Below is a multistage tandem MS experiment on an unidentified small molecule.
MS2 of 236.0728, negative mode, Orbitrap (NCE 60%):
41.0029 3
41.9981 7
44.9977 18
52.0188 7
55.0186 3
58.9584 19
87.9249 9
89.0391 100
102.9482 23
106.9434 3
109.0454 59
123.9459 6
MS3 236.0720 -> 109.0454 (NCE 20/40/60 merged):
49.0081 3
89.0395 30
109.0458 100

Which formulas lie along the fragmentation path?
C12H11FNO3- -(C5H5NO3)-> C7H6F-
Question: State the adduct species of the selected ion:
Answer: [M-H]-
Question: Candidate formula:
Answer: C12H12FNO3
Question: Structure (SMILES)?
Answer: Cc1cc(F)cc(C(=O)NC2(C(=O)O)CC2)c1
